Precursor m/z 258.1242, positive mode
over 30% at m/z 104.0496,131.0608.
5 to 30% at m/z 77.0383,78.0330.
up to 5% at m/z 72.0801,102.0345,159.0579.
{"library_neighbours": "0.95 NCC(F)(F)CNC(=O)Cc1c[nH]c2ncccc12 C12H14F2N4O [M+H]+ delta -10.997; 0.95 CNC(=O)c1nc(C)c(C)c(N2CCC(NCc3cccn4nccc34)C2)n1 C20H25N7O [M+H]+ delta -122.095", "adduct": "[M+H-NH3]+", "candidate_formulas": "C14H18N4O2 (+1.8 ppm), C9H18F4N4O (+6.6 ppm), C13H22O6 (+6.7 ppm); 12 CHNOPSFCl formulas within 10 ppm", "formula": "C14H18N4O2", "smiles": "CC(C)(CNC(=O)Cc1c[nH]c2ncccc12)C(N)=O", "instrument": "Bruker timsTOF Pro 2", "collision_energy": "60 eV", "ccs": "159.8"}
